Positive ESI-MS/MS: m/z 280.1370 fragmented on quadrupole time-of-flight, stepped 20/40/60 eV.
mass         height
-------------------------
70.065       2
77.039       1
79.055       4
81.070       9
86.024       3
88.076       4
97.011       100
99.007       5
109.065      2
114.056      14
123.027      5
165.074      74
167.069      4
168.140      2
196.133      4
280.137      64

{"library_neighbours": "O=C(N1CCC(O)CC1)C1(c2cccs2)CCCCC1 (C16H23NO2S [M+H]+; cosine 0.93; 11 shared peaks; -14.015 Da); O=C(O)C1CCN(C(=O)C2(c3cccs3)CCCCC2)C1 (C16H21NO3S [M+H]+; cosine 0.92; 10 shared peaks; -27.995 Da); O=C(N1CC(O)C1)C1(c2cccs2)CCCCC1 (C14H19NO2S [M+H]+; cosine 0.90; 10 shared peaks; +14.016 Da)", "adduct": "[M+H]+", "formula": "C15H21NO2S", "precursor_ion": "C15H22NO2S+", "fragments": "165.074 C10H13S+; 114.056 C5H8NO2+; 97.011 C5H5S+", "diagnostic_ions": "70.065 = pyrrolinium (proline/pyrrolidine immonium)", "smiles": "O=C(N1CCC(O)C1)C1(c2cccs2)CCCCC1"}
